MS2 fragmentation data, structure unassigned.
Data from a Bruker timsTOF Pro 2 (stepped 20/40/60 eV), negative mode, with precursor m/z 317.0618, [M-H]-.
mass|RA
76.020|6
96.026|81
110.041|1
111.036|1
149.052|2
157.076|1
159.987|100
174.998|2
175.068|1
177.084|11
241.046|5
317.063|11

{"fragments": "159.987 C5H3FNO2S-, 96.026 C5H3FN-, 76.020 C5H2N-", "formula": "C12H15FN2O5S", "smiles": "COCC1(C(=O)O)CCCN1S(=O)(=O)c1cncc(F)c1"}
